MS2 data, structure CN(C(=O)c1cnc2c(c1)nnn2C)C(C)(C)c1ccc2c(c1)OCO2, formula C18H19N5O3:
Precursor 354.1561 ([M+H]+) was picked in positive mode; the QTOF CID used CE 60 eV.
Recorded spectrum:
peak	Mass	relative abundance
1	78.0345	58
2	80.0501	14
3	92.0371	25
4	95.0599	14
5	105.0448	37
6	106.0289	10
7	107.0609	13
8	133.0402	24
9	133.0523	95
10	133.0645	13
11	134.0584	60
12	135.0666	56
13	151.0641	10
14	163.0622	39
15	190.0716	11
16	192.0891	100
Collision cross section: 176.4
